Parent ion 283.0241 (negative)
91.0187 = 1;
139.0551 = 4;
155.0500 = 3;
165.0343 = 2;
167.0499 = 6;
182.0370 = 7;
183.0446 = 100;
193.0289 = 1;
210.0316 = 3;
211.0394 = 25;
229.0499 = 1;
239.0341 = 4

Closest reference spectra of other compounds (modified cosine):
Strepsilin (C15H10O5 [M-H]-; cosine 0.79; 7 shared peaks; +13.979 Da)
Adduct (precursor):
[M-H]-
What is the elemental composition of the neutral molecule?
C15H8O6
Calculated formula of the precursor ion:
C15H7O6-
Q: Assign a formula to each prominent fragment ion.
239.0341 C14H7O4-; 211.0394 C13H7O3-; 183.0446 C12H7O2-; 182.0370 C12H6O2-; 167.0499 C12H7O-
Neutral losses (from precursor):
CO2 (carbon dioxide) to 239.0341
Natural-product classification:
Polyketides / Polycyclic aromatic polyketides
Notes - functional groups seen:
carboxylic acid, ketone, phenol, benzene ring
SMILES:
O=C(O)c1cc(O)c2c(c1)C(=O)c1cccc(O)c1C2=O
What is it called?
Rhein
Primary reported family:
Polygonaceae
Instrument:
Orbitrap ID-X
Which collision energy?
NCE 60
